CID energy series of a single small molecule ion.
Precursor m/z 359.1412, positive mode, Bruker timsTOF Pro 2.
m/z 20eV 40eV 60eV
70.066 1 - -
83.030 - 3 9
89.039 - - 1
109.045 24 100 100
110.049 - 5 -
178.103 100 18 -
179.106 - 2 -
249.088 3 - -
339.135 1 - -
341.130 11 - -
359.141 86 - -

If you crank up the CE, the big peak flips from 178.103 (C11H13FN+) to 109.045 (C7H6F+).
Adduct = [M+H]+
Fragments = 341.130 C19H18FN2O3+, 178.103 C11H13FN+, 109.045 C7H6F+
Formula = C19H19FN2O4
Smiles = O=C(O)c1cc(NC(=O)C2CCCN2Cc2ccc(F)cc2)ccc1O
